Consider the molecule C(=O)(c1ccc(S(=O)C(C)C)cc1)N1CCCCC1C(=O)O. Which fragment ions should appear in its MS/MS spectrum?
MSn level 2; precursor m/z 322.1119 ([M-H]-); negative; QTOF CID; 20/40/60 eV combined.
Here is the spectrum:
5-30%: m/z 108.004 125.007 151.022 178.033 208.080 218.066 279.057 322.112
30-100%: m/z 123.999 202.088 234.060 280.065
